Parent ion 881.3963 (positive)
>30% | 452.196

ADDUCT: [2M+Na]+
FORMULA: C26H27N3O3
INSTRUMENT: Bruker timsTOF Pro 2
COLLISION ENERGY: 20 eV
CCS: 296.6
